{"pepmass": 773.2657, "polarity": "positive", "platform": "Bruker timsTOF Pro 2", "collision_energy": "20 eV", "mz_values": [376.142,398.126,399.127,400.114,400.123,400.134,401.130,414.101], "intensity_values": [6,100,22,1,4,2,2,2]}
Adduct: [2M+Na]+
What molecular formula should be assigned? C17H21N5O3S
Total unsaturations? 10
